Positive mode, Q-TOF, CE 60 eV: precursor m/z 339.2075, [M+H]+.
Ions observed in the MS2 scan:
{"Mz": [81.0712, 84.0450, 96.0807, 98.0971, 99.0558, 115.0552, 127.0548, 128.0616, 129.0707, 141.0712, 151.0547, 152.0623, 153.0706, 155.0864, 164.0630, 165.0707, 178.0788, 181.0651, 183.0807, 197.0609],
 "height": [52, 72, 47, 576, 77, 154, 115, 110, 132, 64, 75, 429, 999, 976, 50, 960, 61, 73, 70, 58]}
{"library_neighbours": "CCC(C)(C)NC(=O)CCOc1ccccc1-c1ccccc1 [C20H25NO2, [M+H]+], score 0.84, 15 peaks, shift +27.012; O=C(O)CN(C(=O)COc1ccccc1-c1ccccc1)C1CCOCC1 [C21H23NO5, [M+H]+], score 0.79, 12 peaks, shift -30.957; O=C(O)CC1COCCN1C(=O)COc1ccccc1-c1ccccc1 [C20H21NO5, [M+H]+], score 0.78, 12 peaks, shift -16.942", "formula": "C21H26N2O2", "precursor_ion": "C21H27N2O2+", "rdbe": "10", "smiles": "CC1CC(N)CCN1C(=O)CCOc1ccccc1-c1ccccc1", "name": "1-(4-amino-2-methylpiperidin-1-yl)-3-{[1,1'-biphenyl]-2-yloxy}propan-1-one"}
